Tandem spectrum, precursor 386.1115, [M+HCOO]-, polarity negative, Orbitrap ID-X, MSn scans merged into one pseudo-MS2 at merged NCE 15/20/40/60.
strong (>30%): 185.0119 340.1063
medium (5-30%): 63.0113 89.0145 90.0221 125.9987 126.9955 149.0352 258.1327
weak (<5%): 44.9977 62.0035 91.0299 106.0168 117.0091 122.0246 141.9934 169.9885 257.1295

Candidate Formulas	C15H23Cl2F2NO (+2.4 ppm), C15H20ClN3O4 (-2.7 ppm), C12H23NO8S (-3.3 ppm), C14H12FN9O (-4.7 ppm); 30 CHNOPSFCl formulas within 5 ppm
Formula	C15H20ClN3O4
Smiles	COC(=O)c1ncc(NC(=O)NCC2CCCC(C)O2)cc1Cl
